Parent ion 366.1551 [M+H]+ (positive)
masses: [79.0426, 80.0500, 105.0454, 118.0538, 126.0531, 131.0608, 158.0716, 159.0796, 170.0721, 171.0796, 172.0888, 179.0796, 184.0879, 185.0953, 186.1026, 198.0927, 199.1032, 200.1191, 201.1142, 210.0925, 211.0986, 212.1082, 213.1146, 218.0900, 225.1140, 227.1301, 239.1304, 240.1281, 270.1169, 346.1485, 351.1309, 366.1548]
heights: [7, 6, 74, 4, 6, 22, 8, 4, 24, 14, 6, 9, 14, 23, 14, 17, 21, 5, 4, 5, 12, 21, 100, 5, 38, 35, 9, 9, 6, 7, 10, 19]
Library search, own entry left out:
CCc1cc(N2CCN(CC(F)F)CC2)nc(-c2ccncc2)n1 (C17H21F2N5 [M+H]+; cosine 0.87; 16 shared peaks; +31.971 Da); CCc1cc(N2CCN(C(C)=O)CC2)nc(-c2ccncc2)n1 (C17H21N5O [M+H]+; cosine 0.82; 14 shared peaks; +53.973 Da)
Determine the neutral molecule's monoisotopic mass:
365.1463
Candidate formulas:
C11H20F5N5O3 (-2.2 ppm), C17H18F3N5O (+4.0 ppm), C18H24ClN3O3 (-7.7 ppm), C12H27ClF2N3O3P (+8.7 ppm), C10H24N9O2PS (-9.1 ppm); 71 CHNOPSFCl formulas within 10 ppm
Empirical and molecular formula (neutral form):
C17H18F3N5O
Single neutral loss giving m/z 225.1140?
C4H6F3NO
Structure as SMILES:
C(C)c1cc(N2CCN(CC(F)(F)F)C(=O)C2)nc(-c2ccncc2)n1
Best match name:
4-[6-ethyl-2-(pyridin-4-yl)pyrimidin-4-yl]-1-(2,2,2-trifluoroethyl)piperazin-2-one
Instrument:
Bruker timsTOF Pro 2
Collision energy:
60 eV
CCS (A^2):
186.3
